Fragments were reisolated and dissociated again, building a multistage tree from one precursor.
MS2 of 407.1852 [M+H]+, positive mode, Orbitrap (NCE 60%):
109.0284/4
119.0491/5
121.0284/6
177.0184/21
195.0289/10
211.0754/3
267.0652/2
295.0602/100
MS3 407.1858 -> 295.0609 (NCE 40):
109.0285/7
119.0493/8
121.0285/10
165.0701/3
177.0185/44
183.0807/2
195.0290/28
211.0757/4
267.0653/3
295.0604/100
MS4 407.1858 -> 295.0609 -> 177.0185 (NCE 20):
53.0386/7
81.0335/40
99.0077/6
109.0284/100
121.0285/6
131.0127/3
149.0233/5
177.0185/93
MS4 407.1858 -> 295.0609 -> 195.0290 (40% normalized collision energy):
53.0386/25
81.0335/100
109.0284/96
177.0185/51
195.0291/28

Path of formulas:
C25H27O5+ -(C8H16)-> C17H11O5+
Provide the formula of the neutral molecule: C25H26O5
Compound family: Isoflavans
Library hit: 6,8-diprenylgenistein
SMILES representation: CC(C)=CCc1c(O)c(CC=C(C)C)c2occ(-c3ccc(O)cc3)c(=O)c2c1O
Taxonomic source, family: Fabaceae
